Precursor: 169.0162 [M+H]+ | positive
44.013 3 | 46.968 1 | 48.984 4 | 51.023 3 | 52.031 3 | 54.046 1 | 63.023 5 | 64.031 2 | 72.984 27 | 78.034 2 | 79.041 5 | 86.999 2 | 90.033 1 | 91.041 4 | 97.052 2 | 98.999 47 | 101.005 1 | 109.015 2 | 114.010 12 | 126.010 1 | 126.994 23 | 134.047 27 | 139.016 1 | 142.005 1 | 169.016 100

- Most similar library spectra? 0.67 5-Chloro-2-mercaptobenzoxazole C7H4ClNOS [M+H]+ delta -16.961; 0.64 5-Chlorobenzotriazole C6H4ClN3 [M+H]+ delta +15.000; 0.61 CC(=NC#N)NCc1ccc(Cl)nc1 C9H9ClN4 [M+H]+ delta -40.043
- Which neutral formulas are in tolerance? C6H5N2O2P (+0.4 ppm), C7H5ClN2O (-0.7 ppm), C4H8O5S (-1.9 ppm), C5HFN4O2 (+3.4 ppm)
- what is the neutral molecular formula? C7H5ClN2O
- Exercise: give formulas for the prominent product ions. 134.047 C7H6N2O+, 91.041 C6H5N+
- Proposed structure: Nc1nc2cc(Cl)ccc2o1
- Common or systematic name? Zoxazolamine
- Which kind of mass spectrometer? Orbitrap ID-X, MSn scans merged into one pseudo-MS2
- CE: stepped or merged NCE 20/40/45/60
